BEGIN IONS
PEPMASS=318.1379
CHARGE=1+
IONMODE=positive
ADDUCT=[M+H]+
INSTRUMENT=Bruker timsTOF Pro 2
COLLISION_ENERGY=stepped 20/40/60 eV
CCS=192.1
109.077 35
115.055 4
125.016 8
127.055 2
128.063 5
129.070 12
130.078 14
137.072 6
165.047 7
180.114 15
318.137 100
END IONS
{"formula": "C17H20ClN3O", "smiles": "Cc1nn(C)cc1CC(=O)NC1CC(c2ccc(Cl)cc2)C1", "name": "2-(1,3-dimethyl-1H-pyrazol-4-yl)-N-[(1r,3r)-3-(4-chlorophenyl)cyclobutyl]acetamide"}
